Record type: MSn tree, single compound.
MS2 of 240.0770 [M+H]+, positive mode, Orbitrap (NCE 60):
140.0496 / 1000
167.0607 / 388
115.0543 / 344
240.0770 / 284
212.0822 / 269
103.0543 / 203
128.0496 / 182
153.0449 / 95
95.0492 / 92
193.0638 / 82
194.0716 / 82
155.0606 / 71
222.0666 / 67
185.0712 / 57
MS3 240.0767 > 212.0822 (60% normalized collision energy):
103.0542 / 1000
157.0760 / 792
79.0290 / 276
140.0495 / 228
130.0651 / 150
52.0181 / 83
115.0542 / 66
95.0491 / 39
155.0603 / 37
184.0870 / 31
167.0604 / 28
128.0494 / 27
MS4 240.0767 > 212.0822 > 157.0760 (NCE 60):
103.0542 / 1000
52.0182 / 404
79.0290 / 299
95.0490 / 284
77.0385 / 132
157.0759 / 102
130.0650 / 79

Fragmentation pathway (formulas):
C13H10N3O2+ -(CO)-> C12H10N3O+ -(C2HNO)-> C10H9N2+
Question: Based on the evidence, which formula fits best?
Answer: C13H9N3O2
Question: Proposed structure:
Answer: O=C(O)c1cnn2c(-c3ccccc3)ccnc12
